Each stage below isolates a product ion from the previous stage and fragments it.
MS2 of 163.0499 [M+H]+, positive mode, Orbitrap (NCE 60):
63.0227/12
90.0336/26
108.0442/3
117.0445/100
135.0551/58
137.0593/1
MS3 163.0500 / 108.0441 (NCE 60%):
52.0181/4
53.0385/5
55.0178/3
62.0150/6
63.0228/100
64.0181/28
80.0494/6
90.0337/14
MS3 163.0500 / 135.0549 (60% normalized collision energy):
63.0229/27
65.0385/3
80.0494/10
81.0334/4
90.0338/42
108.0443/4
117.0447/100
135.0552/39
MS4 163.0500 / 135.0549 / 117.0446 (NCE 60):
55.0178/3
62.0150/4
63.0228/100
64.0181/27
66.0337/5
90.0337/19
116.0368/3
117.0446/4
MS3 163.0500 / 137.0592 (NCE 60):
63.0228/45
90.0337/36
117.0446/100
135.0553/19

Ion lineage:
C8H7N2O2+, minus C2HNO gives C6H6NO+
C8H7N2O2+, minus CO gives C7H7N2O+, minus H2O gives C7H5N2+
Formula	C8H6N2O2
Smiles	c1(C(=O)O)ccc2[nH]ccc2n1
